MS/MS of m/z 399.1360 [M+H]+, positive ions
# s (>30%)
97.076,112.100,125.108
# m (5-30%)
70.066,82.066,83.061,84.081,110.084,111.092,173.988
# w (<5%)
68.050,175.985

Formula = C18H24Cl2N4O2
Rdbe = 8
Groups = amide; tertiary amine; benzene ring; piperazine; aryl chloride
Smiles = CC(C(=O)NC1CC1)N1CCN(CC(=O)Nc2ccc(Cl)cc2Cl)CC1
Instrument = Bruker timsTOF Pro 2
Collision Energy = 60 eV
Ccs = 201.7
